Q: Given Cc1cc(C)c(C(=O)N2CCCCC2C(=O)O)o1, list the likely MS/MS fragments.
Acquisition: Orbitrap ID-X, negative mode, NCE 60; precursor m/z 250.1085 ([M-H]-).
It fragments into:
110.0606 / 100 <C6H8NO->
108.0450 / 53 <C6H6NO->
81.0340 / 49 <C5H5O->
41.0028 / 45 <C2HO->
95.0497 / 44 <C6H7O->
93.0341 / 32 <C6H5O->
